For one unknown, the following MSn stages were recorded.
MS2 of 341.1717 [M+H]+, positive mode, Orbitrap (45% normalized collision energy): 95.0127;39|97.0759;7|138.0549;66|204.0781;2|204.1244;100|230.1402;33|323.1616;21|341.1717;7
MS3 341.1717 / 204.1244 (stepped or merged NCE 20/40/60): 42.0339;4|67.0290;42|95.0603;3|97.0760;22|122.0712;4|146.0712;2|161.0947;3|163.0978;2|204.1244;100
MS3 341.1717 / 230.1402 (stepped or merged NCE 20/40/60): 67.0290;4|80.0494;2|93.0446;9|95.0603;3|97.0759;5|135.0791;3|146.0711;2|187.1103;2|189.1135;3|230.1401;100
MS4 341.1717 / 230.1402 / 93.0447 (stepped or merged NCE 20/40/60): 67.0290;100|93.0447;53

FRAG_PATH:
C17H21N6O2+, minus C7H7NO2 gives C10H14N5+
C17H21N6O2+, minus C5H5NO2 gives C12H16N5+, minus C7H11N3 gives C5H5N2+
Suggest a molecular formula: C17H20N6O2
Q: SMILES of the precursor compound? Cc1cc(C)n(-c2cc(NCCNC(=O)c3ccco3)nc(C)n2)n1
